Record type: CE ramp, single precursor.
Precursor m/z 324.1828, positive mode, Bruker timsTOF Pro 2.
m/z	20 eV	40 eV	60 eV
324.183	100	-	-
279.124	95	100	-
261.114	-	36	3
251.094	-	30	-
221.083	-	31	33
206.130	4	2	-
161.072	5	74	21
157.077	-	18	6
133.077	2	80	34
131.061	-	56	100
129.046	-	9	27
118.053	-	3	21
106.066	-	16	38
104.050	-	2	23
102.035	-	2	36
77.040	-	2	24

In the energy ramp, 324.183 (C18H22N5O+) starts as the base peak and 131.061 (C8H7N2+) ends as it.
1. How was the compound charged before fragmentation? [M+H]+
2. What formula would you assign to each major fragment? 279.124 C16H15N4O+, 261.114 C16H13N4+, 251.094 C14H11N4O+, 221.083 C13H9N4+, 161.072 C9H9N2O+, 157.077 C10H9N2+, 133.077 C8H9N2+, 131.061 C8H7N2+
3. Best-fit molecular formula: C18H21N5O
4. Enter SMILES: CN(C)C(=O)c1c[nH]nc1C1CCCN(c2ccc(C#N)cc2)C1
